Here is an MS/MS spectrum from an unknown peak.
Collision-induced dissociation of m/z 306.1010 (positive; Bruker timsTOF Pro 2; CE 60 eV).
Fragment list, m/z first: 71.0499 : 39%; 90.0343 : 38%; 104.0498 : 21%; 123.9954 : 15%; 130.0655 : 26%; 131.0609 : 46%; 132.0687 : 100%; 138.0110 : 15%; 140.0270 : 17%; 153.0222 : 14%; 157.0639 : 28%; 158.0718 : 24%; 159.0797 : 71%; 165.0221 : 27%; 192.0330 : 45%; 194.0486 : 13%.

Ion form [M+H]+; neutral M computed as 306.1010 - 1.0073 = 305.0937.
Mass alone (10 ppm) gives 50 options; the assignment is C15H16ClN3O2, error +2.0 ppm, RDBE 9.
Subformula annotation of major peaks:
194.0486 C9H9ClN3+, loss of C6H8O2
192.0330 C9H7ClN3+, loss of C6H10O2
158.0718 C9H8N3+, loss of C6H9ClO2
140.0270 C7H7ClN+, loss of C8H10N2O2
138.0110 C7H5ClN+, loss of C8H12N2O2
123.9954 C6H3ClN+, loss of C9H14N2O2
90.0343 C6H4N+, loss of C9H13ClN2O2
71.0499 C4H7O+, loss of C11H10ClN3O
The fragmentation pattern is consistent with n1(-c2cc(Cl)ccc2NC(=O)CC2CCCO2)cccn1, formula C15H16ClN3O2.
Note: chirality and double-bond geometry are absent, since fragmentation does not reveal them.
